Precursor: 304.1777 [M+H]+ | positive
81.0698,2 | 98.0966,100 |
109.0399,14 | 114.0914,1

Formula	C15H21N5O2
Groups	amide, pyrazole
Smiles	CCC(=O)N1CCCCCC1c1noc(-c2cnn(C)c2)n1
Instrument	Bruker timsTOF Pro 2
Collision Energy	40 eV
Ccs	171.1
